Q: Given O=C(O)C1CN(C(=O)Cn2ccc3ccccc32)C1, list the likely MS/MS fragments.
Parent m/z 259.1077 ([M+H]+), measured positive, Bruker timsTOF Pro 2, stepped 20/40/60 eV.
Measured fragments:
- Tall (above 30% of base peak): 130.0653 [C9H8N+]
- Medium (5-30%): 77.0380 [C6H5+]	103.0542	259.1078 [C14H15N2O3+]
- Short (below 5%): 128.0495 [C9H6N+]
